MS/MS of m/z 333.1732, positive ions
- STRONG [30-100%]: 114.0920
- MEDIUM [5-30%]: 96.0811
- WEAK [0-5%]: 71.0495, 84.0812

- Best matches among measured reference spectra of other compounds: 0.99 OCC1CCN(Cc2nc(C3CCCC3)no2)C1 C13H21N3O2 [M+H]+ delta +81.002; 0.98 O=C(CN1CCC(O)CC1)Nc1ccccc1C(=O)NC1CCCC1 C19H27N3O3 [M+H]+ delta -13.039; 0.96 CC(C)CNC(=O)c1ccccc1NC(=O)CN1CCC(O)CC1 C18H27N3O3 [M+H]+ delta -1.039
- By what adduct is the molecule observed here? [M+H]+
- Neutral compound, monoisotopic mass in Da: 332.1649
- Give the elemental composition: C17H21FN4O2
- Which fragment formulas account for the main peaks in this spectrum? 114.0920 C6H12NO+, 96.0811 C6H10N+, 71.0495 C4H7O+
- Output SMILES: Cc1cc(NC(=O)CN2CCC(O)CC2)n(-c2ccc(F)cc2)n1
- Identity: N-[1-(4-fluorophenyl)-3-methyl-1H-pyrazol-5-yl]-2-(4-hydroxypiperidin-1-yl)acetamide
- MS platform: Bruker timsTOF Pro 2
- Energy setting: 60 eV
- Collision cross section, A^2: 180.0
